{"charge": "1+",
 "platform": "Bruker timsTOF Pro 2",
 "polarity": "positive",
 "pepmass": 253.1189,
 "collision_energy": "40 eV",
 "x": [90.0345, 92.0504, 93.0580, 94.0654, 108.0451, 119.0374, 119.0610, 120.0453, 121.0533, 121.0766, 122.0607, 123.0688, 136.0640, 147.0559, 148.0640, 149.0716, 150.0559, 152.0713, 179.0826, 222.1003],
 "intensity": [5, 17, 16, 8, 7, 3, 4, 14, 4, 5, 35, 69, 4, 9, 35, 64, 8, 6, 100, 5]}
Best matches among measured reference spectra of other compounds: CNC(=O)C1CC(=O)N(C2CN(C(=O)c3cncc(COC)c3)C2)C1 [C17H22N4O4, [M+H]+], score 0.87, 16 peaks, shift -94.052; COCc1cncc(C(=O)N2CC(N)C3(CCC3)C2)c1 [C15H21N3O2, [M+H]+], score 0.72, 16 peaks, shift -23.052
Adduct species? [M+H]+
Neutral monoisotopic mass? 252.1110
Assigned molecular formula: C12H16N2O4
MS2 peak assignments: 179.0826 C9H11N2O2+, 149.0716 C8H9N2O+, 148.0640 C8H8N2O+, 123.0688 C7H9NO+, 122.0607 C7H8NO+, 120.0453 C7H6NO+, 93.0580 C6H7N+, 92.0504 C6H6N+
Please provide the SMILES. COCc1cncc(C(=O)NCC(C)C(=O)O)c1
